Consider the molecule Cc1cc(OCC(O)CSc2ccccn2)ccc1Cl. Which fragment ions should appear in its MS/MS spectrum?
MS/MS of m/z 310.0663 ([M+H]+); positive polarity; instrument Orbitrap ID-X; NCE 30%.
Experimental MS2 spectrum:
112.0214 ... 37 (C5H6NS+) / 136.0214 ... 33 (C7H6NS+) / 146.0724 ... 54 / 150.0370 ... 73 (C8H8NS+) / 153.0464 ... 23 (C9H10Cl+) / 168.0477 ... 32 (C8H10NOS+) / 181.0413 ... 100 (C10H10ClO+) / 292.0557 ... 34 (C15H15ClNOS+)
